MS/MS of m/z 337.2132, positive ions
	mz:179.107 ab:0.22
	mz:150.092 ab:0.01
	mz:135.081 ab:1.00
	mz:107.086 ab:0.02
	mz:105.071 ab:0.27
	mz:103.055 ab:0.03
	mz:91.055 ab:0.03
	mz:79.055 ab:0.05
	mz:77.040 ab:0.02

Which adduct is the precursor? [M+H]+
What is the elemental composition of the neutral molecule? C18H28N2O4
Write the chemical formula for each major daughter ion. 179.107 C11H15O2+, 135.081 C9H11O+, 105.071 C8H9+, 103.055 C8H7+, 79.055 C6H7+
Molecular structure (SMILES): CCOCc1cc(CN2CCCC(O)(CC(N)=O)C2)ccc1OC
Which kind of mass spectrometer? Bruker timsTOF Pro 2
Collision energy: 40 eV
CCS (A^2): 185.1
